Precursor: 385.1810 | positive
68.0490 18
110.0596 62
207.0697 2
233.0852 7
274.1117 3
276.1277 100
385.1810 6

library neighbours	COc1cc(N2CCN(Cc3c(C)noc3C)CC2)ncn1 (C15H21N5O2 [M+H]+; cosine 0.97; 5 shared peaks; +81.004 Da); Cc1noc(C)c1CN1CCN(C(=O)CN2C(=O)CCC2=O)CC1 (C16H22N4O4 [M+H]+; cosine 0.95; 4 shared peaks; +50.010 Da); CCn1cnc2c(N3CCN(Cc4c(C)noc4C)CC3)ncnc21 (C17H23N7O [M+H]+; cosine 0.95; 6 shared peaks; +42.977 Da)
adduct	[M+H]+
formula	C19H24N6OS
fragments	276.1277 C13H18N5S+, 110.0596 C6H8NO+, 68.0490 C4H6N+
groups	tertiary amine; piperazine; thiazole
smiles	Cc1nc(C)c(-c2ccc(N3CCN(Cc4c(C)noc4C)CC3)nn2)s1
instrument	Orbitrap ID-X
collision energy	NCE 30
